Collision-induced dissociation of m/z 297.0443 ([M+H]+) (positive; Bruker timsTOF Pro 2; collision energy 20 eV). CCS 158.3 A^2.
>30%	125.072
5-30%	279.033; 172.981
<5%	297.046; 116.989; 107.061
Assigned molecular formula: C13H10ClFN2O3
Fragment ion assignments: 279.033 C13H9ClFN2O2+; 172.981 C7H3ClFO2+
Functional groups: amide; phenol; benzene ring; pyridine; aryl fluoride; aryl chloride
Which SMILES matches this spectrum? Cn1cccc(NC(=O)c2cc(F)cc(Cl)c2O)c1=O
